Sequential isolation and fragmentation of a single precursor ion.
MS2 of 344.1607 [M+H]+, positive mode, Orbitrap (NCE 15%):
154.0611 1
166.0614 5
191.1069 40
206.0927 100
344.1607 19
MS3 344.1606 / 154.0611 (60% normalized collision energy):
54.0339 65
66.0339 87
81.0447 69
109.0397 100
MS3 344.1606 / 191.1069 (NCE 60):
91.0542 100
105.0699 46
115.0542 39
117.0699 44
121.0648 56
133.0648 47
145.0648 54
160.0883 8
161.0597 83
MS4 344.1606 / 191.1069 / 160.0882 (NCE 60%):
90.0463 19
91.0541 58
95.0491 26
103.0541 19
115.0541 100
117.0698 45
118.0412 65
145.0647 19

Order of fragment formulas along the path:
C18H22N3O4+, minus C12H14O2 gives C6H8N3O2+
C18H22N3O4+, minus C6H7N3O2 gives C12H15O2+, minus CH3O gives C11H12O+
Formula: C18H21N3O4
Name: 4-[2-(2,5-dimethoxyphenyl)pyrrolidine-1-carbonyl]-2-methoxypyrimidine
Smiles: COc1ccc(OC)c(C2CCCN2C(=O)c2ccnc(OC)n2)c1
